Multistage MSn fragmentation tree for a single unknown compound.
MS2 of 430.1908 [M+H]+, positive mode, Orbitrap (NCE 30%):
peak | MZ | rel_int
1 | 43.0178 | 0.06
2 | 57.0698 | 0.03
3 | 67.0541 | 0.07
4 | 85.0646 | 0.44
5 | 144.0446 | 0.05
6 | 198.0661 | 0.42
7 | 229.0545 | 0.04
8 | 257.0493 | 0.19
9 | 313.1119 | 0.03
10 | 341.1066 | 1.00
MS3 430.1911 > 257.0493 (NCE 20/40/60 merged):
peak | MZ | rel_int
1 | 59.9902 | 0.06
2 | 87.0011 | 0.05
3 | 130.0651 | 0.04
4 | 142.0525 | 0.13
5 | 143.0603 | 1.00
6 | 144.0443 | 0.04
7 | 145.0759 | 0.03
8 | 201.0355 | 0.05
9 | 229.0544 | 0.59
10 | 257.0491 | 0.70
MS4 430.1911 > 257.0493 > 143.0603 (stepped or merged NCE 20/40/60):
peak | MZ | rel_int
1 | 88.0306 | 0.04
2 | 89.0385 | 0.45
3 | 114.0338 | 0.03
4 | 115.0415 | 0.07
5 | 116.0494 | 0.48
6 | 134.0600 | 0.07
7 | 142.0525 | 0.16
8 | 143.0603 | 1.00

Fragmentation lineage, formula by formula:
C21H28N5O3S+ -(C9H19NO2)-> C12H9N4OS+
What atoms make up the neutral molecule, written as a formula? C21H27N5O3S. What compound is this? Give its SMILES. O(C)CCCNC(=O)CSc1nnc(-c2c[nH]c3ccccc23)n1CC1CCCO1.
